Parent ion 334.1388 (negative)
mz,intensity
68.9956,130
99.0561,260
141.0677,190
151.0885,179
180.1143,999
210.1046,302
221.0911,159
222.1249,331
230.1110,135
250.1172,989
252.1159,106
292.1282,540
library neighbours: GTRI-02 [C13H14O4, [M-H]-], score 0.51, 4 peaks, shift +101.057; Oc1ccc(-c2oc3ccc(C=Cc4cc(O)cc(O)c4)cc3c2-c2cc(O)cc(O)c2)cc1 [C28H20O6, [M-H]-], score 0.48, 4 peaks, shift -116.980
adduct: [M-H]-
formula: C14H20F3N3O3
fragments: 292.1282 C12H17F3N3O2-; 250.1172 C10H15F3N3O-; 180.1143 C9H14N3O-
smiles: CC(=O)N1CC(C(=O)NC2CCC(C(F)(F)F)N(C(C)=O)C2)C1
instrument: Bruker timsTOF Pro 2
collision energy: 40 eV
ccs: 187.8
